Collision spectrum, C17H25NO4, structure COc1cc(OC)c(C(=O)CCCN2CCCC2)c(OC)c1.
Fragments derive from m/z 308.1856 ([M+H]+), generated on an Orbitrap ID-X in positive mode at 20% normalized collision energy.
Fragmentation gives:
s [over 30%]: m/z 140.1069 [C8H14NO+],237.1123 [C13H17O4+]
m [5 to 30%]: m/z 308.1859 [C17H26NO4+]
w [up to 5%]: m/z 290.1759 [C17H24NO3+]
